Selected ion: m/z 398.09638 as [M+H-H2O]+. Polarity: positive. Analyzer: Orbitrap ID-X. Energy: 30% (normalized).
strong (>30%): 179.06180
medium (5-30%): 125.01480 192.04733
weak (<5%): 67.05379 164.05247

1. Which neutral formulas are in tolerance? C17H23Cl2N5OS (-0.9 ppm), C11H17F4N9S2 (+2.9 ppm), C22H22ClNO3S (-2.9 ppm), C24H10FN7 (+3.6 ppm); 105 CHNOPSFCl formulas within 5 ppm
2. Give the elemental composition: C22H22ClNO3S
3. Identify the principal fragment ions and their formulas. 192.04733 C10H10NOS+; 179.06180 C11H12Cl+; 125.01480 C7H6Cl+
4. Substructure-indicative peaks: 125.01480 = chlorobenzyl
5. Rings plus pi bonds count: 12
6. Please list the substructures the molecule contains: amide; alcohol; benzene ring; furan; thiophene; aryl chloride
7. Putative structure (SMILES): O=C(NCC(O)(c1ccsc1)c1ccco1)C1(c2ccc(Cl)cc2)CCCC1
